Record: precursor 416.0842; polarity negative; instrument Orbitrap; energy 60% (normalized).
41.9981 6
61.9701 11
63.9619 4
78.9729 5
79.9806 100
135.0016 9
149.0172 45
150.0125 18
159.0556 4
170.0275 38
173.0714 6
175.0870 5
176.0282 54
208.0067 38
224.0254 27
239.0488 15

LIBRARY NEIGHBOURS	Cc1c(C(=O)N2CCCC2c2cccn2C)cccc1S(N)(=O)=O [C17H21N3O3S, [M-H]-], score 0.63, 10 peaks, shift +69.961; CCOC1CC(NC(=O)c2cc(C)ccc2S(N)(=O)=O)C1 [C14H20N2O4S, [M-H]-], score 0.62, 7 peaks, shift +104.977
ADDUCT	[M-H]-
FORMULA	C18H19N5O3S2
FRAGMENTS	208.0067 C9H6NO3S-; 149.0172 C7H5N2S-; 79.9806 H2NO2S-
GROUPS	amide; sulfonamide; benzene ring; piperazine; thiophene; pyrimidine
SMILES	Cc1ccc(S(N)(=O)=O)cc1C(=O)N1CCN(c2ncnc3sccc23)CC1
